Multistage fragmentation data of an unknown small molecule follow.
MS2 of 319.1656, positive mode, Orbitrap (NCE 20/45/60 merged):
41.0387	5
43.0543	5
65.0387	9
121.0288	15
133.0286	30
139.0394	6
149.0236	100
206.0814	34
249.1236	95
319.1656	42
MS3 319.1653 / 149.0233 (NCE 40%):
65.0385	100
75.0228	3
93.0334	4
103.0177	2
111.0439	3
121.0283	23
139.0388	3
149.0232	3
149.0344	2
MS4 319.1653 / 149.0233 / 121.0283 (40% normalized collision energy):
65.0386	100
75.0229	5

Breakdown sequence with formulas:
C17H23N2O4+, minus C9H18N2O gives C8H5O3+, minus CO gives C7H5O2+
Which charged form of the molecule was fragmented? [M+H]+. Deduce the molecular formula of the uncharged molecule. C17H22N2O4. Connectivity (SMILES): CC(C)C(=O)N1CCCN(C(=O)c2cccc(C(=O)O)c2)CC1.
